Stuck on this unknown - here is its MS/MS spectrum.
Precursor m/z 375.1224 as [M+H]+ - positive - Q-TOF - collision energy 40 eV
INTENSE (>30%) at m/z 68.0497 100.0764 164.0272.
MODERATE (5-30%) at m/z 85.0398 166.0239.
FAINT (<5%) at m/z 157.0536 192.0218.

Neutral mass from [M+H]+: 375.1224 - 1.0073 = 374.1151 Da.
Of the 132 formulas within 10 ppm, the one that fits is C18H19ClN4O3 (+1.5 ppm, RDBE 11).
Fragment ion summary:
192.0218 C10H7ClNO+, loss of C8H13N3O2
164.0272 C9H7ClN+, loss of C9H13N3O3
100.0764 C5H10NO+, loss of C13H10ClN3O2
85.0398 C3H5N2O+, loss of C15H15ClN2O2
68.0497 C4H6N+, loss of C14H14ClN3O3
Product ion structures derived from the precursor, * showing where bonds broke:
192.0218 *C(=O)Cc1c[nH]c2ccc(Cl)cc12
164.0272 *Cc1c[nH]c2ccc(Cl)cc12
100.0764 *C1CC(OC)CN1*
85.0398 *c1nnc(C)o1
Conclusion: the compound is COC1CC(c2nnc(C)o2)N(C(=O)Cc2c[nH]c3ccc(Cl)cc23)C1, formula C18H19ClN4O3.
